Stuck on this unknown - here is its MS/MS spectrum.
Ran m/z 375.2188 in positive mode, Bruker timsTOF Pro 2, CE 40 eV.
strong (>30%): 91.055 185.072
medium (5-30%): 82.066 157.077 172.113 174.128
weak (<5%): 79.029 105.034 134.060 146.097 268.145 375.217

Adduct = [M+H]+
Neutral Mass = 374.2107
Precursor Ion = C23H27N4O+
Formula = C23H26N4O
Name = N-(1-benzylpiperidin-4-yl)-4-[(1H-pyrazol-1-yl)methyl]benzamide
Smiles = O=C(NC1CCN(Cc2ccccc2)CC1)c1ccc(Cn2cccn2)cc1
